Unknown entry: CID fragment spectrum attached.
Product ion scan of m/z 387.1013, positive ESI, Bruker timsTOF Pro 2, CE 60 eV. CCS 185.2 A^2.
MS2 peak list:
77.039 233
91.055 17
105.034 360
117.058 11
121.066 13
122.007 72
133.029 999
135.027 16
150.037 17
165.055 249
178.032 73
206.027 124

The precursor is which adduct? [M+H]+. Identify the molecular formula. C19H18N2O5S. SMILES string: COc1ccc(CNC(=O)c2ccc3c(c2)NC(=O)C(C)S3)cc1C(=O)O. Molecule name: 2-methoxy-5-{[(2-methyl-3-oxo-3,4-dihydro-2H-1,4-benzothiazin-6-yl)formamido]methyl}benzoic acid.
